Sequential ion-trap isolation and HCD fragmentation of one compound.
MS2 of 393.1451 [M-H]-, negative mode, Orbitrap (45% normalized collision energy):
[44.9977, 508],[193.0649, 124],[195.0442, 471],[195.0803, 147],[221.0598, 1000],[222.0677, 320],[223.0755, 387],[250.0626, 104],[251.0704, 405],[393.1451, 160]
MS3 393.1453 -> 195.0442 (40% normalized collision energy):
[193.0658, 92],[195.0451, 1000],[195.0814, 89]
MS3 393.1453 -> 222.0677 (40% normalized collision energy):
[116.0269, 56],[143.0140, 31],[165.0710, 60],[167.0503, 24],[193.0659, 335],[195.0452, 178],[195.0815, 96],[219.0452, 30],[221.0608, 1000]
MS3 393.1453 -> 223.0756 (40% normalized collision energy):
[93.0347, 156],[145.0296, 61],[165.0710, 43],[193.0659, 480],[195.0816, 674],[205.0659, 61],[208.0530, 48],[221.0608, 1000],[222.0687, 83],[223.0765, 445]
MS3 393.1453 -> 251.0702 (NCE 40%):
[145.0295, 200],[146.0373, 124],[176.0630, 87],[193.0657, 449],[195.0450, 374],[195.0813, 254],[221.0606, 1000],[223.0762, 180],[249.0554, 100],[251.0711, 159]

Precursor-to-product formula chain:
C22H21N2O5- -(C7H11N2O3)-> C15H10O2-
C22H21N2O5- -(C7H10N2O3)-> C15H11O2-
C22H21N2O5- -(C6H10N2O2)-> C16H11O3-
- What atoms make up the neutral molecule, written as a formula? C22H22N2O5
- Resolved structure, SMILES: N(C)(C)CCN1C(=O)C(=O)C(=C(O)c2ccccc2)C1c1ccc2c(c1)OCO2
